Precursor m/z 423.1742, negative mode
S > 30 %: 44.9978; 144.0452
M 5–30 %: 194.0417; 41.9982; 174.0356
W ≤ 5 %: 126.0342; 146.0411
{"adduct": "[M+HCOO]-", "neutral_mass": "378.1755", "formula": "C20H24F2N2O3", "precursor_ion": "C21H25F2N2O5-", "class": "Organoheterocyclic compounds > Quinolines and derivatives > Quinoline carboxamides", "name": "HPGDS inhibitor 2", "smiles": "O=C(NC1CCC(C(C)(C)O)CC1)c1cnc2cc(OC(F)F)ccc2c1", "instrument": "Orbitrap ID-X", "collision_energy": "NCE 60%"}
